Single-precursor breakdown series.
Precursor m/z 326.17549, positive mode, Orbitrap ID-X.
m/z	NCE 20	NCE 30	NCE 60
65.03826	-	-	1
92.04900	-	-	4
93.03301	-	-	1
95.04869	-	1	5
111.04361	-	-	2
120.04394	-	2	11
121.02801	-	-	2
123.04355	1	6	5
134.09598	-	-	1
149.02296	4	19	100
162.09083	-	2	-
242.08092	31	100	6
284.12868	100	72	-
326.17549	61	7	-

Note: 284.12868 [C17H18NO3+] is the top peak at low CE, replaced by 149.02296 [C8H5O3+] once the energy is high.
ADDUCT: [M+H]+
FORMULA: C20H23NO3
SMILES: CC(C)c1cccc(C(C)C)c1NC(=O)c1ccc2c(c1)OCO2
